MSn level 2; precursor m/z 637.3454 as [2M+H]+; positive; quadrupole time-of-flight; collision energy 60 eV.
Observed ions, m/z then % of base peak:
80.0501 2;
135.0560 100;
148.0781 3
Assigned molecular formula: C16H22N4O3
Exercise: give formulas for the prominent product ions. 135.0560 C7H7N2O+
What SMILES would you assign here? CNc1ccc(C(=O)N2CCN(C(=O)C3CCCO3)CC2)cn1
